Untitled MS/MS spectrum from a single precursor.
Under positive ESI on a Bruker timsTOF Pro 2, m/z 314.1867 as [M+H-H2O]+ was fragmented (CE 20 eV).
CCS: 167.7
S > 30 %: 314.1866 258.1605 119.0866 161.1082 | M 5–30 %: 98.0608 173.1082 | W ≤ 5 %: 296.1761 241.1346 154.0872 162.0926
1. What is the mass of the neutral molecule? 331.1896
2. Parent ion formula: C18H24N3O2+
3. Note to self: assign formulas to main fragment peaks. 258.1605 C15H20N3O+; 161.1082 C10H13N2+; 119.0866 C9H11+
4. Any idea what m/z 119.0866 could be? C9H11+
5. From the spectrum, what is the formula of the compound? C18H25N3O3
6. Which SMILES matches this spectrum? CCN(CC(=O)O)C1CC(NC(=O)C2Cc3ccccc3CN2)C1
